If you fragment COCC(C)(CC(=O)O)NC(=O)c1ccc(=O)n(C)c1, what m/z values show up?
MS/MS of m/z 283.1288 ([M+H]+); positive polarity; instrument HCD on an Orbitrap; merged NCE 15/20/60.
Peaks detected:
>30% | 283.1289 [C13H19N2O5+]	153.0659 [C7H9N2O2+]
5-30% | 154.0497 [C7H8NO3+]	136.0392 [C7H6NO2+]	126.0549 [C6H8NO2+]	110.0600 [C6H8NO+]	109.0521 [C6H7NO+]	108.0443 [C6H6NO+]	88.0756 [C4H10NO+]
<5% | 251.1027 [C12H15N2O4+]	223.1077 [C11H15N2O3+]	191.0816 [C10H11N2O2+]	163.0502	122.0236 [C6H4NO2+]	95.0126 [C5H3O2+]	80.0493 [C5H6N+]
